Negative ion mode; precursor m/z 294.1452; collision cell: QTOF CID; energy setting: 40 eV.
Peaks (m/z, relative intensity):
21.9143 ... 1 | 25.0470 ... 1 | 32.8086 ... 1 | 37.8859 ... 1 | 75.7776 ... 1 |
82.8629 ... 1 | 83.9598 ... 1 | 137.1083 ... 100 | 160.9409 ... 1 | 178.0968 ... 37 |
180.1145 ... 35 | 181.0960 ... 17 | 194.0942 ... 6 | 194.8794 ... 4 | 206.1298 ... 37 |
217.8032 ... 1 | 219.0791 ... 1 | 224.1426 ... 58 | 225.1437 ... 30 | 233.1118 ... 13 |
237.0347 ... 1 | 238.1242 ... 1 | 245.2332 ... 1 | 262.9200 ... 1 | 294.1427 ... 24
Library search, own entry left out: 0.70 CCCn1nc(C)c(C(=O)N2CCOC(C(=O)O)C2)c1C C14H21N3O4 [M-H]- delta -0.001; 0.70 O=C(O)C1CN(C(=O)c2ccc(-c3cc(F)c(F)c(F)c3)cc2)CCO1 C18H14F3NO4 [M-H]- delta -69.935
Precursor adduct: [M-H]-
Neutral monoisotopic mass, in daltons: 295.1532
Elemental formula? C14H21N3O4
Identify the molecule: 4-[1-ethyl-3-(propan-2-yl)-1H-pyrazole-4-carbonyl]morpholine-2-carboxylic acid
Propose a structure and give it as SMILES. CCn1cc(C(=O)N2CCOC(C(=O)O)C2)c(C(C)C)n1
